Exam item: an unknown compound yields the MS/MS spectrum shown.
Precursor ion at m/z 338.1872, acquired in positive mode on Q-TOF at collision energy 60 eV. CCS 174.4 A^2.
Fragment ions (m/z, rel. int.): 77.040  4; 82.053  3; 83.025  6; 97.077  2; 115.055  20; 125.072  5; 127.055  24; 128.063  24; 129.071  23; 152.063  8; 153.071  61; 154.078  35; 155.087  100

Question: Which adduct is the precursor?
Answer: [M+H]+
Question: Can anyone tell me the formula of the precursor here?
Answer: C20H24N3O2+
Question: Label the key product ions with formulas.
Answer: 155.087 C12H11+, 154.078 C12H10+, 153.071 C12H9+
Question: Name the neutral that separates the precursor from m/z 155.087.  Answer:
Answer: C8H13N3O2
Question: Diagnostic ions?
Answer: 77.040 = phenyl
Question: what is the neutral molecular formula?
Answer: C20H23N3O2
Question: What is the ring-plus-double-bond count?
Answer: 11
Question: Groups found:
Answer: amide, benzene ring
Question: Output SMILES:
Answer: C(CN(C)C(=O)CCCc1nc(C)no1)c1cccc2ccccc12
